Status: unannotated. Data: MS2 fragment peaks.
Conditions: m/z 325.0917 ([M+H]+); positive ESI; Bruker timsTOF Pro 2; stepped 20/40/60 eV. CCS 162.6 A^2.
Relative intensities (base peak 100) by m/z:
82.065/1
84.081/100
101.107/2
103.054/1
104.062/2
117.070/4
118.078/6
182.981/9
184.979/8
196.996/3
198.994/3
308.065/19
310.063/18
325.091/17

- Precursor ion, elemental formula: C15H22BrN2O+
- Which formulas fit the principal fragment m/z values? 308.065 C15H19BrNO+; 182.981 C8H8Br+; 118.078 C9H10+; 117.070 C9H9+; 84.081 C5H10N+
- Deduce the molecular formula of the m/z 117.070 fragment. C9H9+
- Which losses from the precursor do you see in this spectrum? H3N (ammonia) to 308.065
- MolecularFormula: C15H21BrN2O
- Can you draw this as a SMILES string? Cc1cc(CCC(=O)N2CCCC(N)C2)ccc1Br
